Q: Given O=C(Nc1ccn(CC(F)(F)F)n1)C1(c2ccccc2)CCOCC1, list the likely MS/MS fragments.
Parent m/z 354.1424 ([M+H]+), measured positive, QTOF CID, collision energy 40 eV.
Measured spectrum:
strong (>30%): 131.086 91.055 [C7H7+] 143.087 105.071 117.071 161.097
medium (5-30%): 103.055 128.063
CCS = 179.9
